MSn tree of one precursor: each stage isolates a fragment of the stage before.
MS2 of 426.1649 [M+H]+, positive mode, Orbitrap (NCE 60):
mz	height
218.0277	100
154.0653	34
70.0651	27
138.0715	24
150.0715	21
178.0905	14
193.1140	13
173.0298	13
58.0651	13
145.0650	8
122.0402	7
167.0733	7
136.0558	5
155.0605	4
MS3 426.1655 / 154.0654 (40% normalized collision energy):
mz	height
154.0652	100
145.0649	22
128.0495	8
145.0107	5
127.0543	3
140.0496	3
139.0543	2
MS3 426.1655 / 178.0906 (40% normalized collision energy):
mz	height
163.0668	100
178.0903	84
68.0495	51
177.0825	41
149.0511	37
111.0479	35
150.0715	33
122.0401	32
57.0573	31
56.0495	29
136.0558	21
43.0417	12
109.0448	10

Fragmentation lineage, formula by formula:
C23H25FN3O2S+, minus C12H17FN2O2S gives C11H8N+
1. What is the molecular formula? C23H24FN3O2S
2. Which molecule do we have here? Fananserin
3. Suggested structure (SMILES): O=S1(=O)c2cccc3cccc(c23)N1CCCN1CCN(c2ccc(F)cc2)CC1
